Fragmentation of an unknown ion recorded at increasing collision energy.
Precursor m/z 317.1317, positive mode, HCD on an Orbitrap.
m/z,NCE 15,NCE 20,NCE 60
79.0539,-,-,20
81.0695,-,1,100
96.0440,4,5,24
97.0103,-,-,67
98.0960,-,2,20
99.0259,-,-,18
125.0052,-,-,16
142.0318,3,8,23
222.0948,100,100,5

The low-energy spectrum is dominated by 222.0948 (C12H16NOS+), the high-energy spectrum by 81.0695 (C6H9+).
Q: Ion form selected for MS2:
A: [M+H]+
Q: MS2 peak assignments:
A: 222.0948 C12H16NOS+, 142.0318 C6H8NOS+, 125.0052 C6H5OS+, 99.0259 C5H7S+, 98.0960 C6H12N+, 97.0103 C5H5S+, 96.0440 C5H6NO+, 81.0695 C6H9+
Q: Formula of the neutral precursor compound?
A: C17H20N2O2S
Q: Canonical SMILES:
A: O=C(Cc1cccs1)NC1CCC(Oc2ccccn2)CC1
